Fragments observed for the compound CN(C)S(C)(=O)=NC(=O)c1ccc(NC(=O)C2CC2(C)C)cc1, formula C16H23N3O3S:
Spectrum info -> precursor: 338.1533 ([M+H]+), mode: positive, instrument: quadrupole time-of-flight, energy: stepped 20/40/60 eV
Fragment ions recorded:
Dominant (above 30% of base peak)	120.0451 [C7H6NO+] 216.1024 [C13H14NO2+]
Intermediate (5-30%)	92.0500 [C6H6N+] 97.0653 [C6H9O+] 215.1182 338.1536 [C16H24N3O3S+]
Minor (below 5%)	119.0608
